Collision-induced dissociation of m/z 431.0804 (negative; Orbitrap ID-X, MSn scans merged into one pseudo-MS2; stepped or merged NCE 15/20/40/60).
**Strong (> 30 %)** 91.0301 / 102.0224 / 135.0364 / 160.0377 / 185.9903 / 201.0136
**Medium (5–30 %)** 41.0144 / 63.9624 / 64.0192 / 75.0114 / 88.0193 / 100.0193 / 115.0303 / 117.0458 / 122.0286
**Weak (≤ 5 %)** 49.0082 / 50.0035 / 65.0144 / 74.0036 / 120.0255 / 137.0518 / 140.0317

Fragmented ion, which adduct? [M-H]-. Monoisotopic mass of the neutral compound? 432.0879. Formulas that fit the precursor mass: C17H16F4N4O3S (-0.6 ppm), C14H14F6N4O5 (+1.9 ppm), C13H19ClF6N2O5 (-2.3 ppm), C21H18ClFN2O5 (-2.7 ppm); 153 CHNOPSFCl formulas within 5 ppm. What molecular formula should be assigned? C17H16F4N4O3S. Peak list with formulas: 201.0136 C7H6FN2O2S-; 185.9903 C6H3FN2O2S-; 160.0377 C7H5F3N-; 135.0364 C7H4FN2-; 115.0303 C7H3N2-. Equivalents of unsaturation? 10. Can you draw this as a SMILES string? CN1c2ccc(F)cc2N(CCNC(=O)Nc2ccccc2C(F)(F)F)S1(=O)=O.
